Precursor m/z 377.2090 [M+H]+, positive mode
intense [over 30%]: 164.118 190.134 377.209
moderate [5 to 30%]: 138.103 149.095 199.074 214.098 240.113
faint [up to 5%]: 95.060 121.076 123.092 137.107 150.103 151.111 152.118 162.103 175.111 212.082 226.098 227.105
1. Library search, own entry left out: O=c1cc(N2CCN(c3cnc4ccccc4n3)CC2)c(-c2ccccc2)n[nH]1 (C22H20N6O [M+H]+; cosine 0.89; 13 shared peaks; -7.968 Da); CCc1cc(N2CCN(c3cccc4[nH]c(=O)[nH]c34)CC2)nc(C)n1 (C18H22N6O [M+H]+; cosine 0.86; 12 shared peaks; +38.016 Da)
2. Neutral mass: 376.2012
3. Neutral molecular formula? C21H24N6O
4. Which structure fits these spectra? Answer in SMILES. C1CN(c2ccnc(C(C)C)n2)CCN1c1cc(=O)[nH]nc1-c1ccccc1
5. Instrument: Orbitrap ID-X
6. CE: 45% (normalized)
